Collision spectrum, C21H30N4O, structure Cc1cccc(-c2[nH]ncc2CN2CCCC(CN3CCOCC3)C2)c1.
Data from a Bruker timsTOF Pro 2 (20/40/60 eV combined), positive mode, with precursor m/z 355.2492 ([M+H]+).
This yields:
- Medium (5-30%): 98.0971 [C6H12N+] / 100.0763 [C5H10NO+] / 117.0705 / 130.0658 / 144.0813 / 154.0656 [C11H8N+] / 156.0685 [C10H8N2+]
- Tall (above 30% of base peak): 171.0926 [C11H11N2+] / 185.1655 [C10H21N2O+] / 355.2502 [C21H31N4O+]
Ion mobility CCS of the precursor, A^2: 185.2
